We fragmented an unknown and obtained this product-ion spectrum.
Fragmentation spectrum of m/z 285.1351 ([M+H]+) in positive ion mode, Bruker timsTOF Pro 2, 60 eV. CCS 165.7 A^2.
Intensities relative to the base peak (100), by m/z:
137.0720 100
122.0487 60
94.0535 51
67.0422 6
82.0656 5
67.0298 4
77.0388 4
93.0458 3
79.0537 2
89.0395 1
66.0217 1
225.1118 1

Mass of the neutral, [M+H]+ basis: 285.1351 - 1.0073 = 284.1278 Da
Elemental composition C15H16N4O2 (+1.8 ppm, RDBE 10), picked from 24 formulas within 10 ppm.
Going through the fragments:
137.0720 C7H9N2O+, loss of C8H8N2O
122.0487 C6H6N2O+, loss of C9H11N2O
94.0535 C5H6N2+, loss of C10H11N2O2
93.0458 C5H5N2+, loss of C10H12N2O2
77.0388 C6H5+, loss of C9H12N4O2; phenyl
67.0298 C3H3N2+, loss of C12H14N2O2
The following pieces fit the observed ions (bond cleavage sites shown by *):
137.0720 *C(=O)c1cc(C(C)C)[nH]n1
77.0388 *c1ccccc1*
67.0298 *c1cc(*)[nH]n1
Which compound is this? 4-[5-(propan-2-yl)-1H-pyrazole-3-carbonyl]-1,2,3,4-tetrahydroquinoxalin-2-one, C15H16N4O2, SMILES CC(C)c1cc(C(=O)N2CC(=O)Nc3ccccc32)n[nH]1.
